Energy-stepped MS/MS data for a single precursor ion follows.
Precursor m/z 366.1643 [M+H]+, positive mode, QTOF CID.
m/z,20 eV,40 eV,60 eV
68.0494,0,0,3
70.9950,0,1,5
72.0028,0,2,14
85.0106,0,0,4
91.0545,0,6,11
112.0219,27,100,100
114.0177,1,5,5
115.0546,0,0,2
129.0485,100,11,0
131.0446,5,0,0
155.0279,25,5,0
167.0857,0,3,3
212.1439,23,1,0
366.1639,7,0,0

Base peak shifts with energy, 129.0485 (C5H9N2S+) first, then 112.0219 (C5H6NS+) at the top of the ramp.
FORMULA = C21H23N3OS
SMILES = Cc1csc(CNC(=O)NCCC(c2ccccc2)c2ccccc2)n1
